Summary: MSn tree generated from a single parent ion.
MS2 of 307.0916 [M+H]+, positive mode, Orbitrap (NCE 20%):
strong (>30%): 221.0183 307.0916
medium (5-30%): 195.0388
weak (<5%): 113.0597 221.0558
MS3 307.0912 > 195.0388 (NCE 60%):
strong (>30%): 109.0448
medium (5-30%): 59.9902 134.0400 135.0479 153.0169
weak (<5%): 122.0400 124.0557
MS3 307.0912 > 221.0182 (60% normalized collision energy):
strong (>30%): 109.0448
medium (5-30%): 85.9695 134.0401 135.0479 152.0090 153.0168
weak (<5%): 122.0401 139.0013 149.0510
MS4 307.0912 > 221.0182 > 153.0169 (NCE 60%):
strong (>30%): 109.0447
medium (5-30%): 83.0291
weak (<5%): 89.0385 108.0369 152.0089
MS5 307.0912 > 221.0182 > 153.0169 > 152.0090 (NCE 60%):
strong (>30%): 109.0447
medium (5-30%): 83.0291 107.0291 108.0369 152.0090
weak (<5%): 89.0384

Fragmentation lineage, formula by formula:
C15H16FN2O2S+ -(C6H8O2)-> C9H8FN2S+
C15H16FN2O2S+ -(C5H10O)-> C10H6FN2OS+
{"formula": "C15H15FN2O2S", "smiles": "CC1OCCC1C(=O)Nc1ncc(-c2ccc(F)cc2)s1"}
